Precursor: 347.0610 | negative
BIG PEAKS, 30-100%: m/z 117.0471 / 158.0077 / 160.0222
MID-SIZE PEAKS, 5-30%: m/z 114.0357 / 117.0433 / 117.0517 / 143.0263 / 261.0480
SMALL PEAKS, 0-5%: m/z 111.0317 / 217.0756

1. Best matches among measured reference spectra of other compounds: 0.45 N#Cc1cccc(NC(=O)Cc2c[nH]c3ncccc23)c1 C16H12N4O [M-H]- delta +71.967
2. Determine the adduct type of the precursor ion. [M-H]-
3. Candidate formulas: C18H12N4O2S (+0.5 ppm), C9H21ClN4O4S2 (-2.9 ppm), C14H12N4O7 (-6.7 ppm); 118 CHNOPSFCl formulas within 10 ppm
4. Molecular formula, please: C18H12N4O2S
5. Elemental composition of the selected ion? C18H11N4O2S-
6. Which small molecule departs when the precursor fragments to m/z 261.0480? C2H2N2O2
7. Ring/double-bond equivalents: 15
8. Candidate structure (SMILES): O=C(Nc1ccc(-c2nnco2)cc1)c1csc(-c2ccccc2)n1
9. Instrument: Bruker timsTOF Pro 2
10. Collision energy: 60 eV
11. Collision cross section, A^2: 188.5
